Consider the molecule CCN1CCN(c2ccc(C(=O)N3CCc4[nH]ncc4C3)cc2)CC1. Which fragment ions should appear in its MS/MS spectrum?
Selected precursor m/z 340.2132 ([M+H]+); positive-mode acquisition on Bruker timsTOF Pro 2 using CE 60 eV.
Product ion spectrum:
strong (>30%): 77.0385 80.0497 91.0541 95.0606 105.0337 117.0574 118.0421 118.0652 119.0733 146.0605 160.1003 175.0873 217.1339
medium (5-30%): 84.0808 107.0602 133.0897
Collision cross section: 199.3
